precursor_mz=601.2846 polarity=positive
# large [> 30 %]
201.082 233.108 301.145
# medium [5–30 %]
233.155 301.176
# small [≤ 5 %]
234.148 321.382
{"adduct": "[2M+H]+", "neutral_mass": "300.1386", "formula": "C16H17FN4O", "fragments": "233.108 C13H14FN2O+, 201.082 C12H10FN2+", "groups": "methoxy; tertiary amine; nitrile; benzene ring; pyrrolidine; imidazole; aryl fluoride", "smiles": "COC1CC(c2ncc[nH]2)N(Cc2cccc(C#N)c2F)C1", "instrument": "Bruker timsTOF Pro 2", "collision_energy": "40 eV", "ccs": "226.4"}
